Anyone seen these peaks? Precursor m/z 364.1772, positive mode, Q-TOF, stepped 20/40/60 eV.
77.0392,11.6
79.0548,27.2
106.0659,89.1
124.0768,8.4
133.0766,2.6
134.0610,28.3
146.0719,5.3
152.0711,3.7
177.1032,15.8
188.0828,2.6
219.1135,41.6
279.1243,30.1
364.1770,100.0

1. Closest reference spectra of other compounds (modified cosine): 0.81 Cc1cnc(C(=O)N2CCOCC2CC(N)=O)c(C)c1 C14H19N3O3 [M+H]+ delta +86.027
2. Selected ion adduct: [M+H]+
3. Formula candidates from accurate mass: C14H26ClF4N3O (-0.4 ppm), C20H21N5O2 (+1.1 ppm), C16H26FNO7 (+1.6 ppm), C12H26ClN9S (-5.8 ppm); 57 CHNOPSFCl formulas within 10 ppm
4. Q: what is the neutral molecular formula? C20H21N5O2
5. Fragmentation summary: 219.1135 C12H15N2O2+; 134.0610 C8H8NO+; 106.0659 C7H8N+
6. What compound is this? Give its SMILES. CCc1cccc(C(=O)N2CCOCC2c2ncnn2-c2ccccc2)n1
7. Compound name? 4-(6-ethylpyridine-2-carbonyl)-3-(1-phenyl-1H-1,2,4-triazol-5-yl)morpholine
